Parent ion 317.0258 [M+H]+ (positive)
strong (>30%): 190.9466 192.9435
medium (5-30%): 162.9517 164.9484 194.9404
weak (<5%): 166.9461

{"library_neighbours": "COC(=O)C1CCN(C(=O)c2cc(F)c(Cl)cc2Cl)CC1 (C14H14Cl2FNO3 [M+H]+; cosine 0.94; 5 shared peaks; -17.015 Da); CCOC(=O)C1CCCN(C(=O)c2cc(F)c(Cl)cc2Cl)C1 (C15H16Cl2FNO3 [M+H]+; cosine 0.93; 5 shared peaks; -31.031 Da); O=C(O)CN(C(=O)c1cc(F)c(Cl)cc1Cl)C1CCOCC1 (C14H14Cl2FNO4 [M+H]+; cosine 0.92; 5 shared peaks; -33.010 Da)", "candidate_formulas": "C7H8F4N6S2 (-0.9 ppm), C13H11Cl2FN2O2 (+1.1 ppm), C9H4ClF3N8 (-4.5 ppm), C8H13ClF4O4S (+8.2 ppm), C9H9FN6O2S2 (-8.6 ppm); 92 CHNOPSFCl formulas within 10 ppm", "formula": "C13H11Cl2FN2O2", "precursor_ion": "C13H12Cl2FN2O2+", "smiles": "Cc1cc(CN(C)C(=O)c2cc(F)c(Cl)cc2Cl)no1", "instrument": "Bruker timsTOF Pro 2", "collision_energy": "40 eV", "ccs": "164.5"}
